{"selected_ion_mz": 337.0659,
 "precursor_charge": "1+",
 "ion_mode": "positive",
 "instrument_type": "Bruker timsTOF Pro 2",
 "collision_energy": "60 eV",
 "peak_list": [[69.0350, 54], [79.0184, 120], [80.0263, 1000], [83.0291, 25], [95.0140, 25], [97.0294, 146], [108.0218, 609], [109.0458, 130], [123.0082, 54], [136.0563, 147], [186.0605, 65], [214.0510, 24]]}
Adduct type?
[M+H]+
What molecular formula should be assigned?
C15H13FN2O4S
Please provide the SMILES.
c1cc(F)c(C)cc1-c1noc(-c2ccc(CS(C)(=O)=O)o2)n1
Title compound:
3-(4-fluoro-3-methylphenyl)-5-[5-(methanesulfonylmethyl)furan-2-yl]-1,2,4-oxadiazole
